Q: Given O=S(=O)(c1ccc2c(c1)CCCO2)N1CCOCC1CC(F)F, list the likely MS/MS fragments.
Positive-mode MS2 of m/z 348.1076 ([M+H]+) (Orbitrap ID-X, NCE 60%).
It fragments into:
> 30 %: m/z 79.054 105.069 151.075
5–30 %: m/z 55.017 55.054 95.049 103.054 105.033 115.054 149.060
≤ 5 %: m/z 62.018 77.038 91.054 133.065
